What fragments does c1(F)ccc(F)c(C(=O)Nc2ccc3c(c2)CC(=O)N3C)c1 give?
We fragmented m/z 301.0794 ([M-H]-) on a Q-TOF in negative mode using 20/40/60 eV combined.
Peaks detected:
+++ (> 30 %) at m/z 93.015 / 113.021 [C6H3F2-] / 187.052 [C10H7N2O2-].
++ (5–30 %) at m/z 73.009 [C6H-] / 172.028 [C9H4N2O2-] / 301.079 [C16H11F2N2O2-].
